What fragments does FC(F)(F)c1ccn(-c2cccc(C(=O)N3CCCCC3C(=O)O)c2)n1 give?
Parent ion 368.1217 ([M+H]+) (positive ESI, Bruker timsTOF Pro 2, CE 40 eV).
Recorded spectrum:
strong: 211.048,239.043
medium: 191.042
weak: 84.082,184.038
